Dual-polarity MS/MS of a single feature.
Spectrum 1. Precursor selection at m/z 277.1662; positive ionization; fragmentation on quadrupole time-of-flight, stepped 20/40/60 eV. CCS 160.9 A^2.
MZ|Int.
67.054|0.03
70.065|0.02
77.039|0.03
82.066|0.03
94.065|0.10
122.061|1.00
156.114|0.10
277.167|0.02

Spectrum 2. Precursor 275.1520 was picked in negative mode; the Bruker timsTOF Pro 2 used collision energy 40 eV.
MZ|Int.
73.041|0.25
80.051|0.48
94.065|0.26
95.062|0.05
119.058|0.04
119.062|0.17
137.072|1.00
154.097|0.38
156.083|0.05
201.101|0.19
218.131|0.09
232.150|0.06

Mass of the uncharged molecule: 276.1589 from 277.1662 as [M+H]+, 276.1593 from 275.1520 as [M-H]-.
- Which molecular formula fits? C14H20N4O2
- MS2 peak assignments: from the [M-H]- precursor, 137.072 C7H9N2O-; 119.062 C7H7N2-; 94.065 C6H8N-; 80.051 C5H6N-; 73.041 C2H5N2O-
- Give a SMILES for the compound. Cc1cc(C)c(C(=O)N2CCC3C(C2)NC(=O)N3C)[nH]1
- State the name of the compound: (3aR,7aS)-5-(3,5-dimethyl-1H-pyrrole-2-carbonyl)-1-methyl-octahydro-1H-imidazo[4,5-c]pyridin-2-one
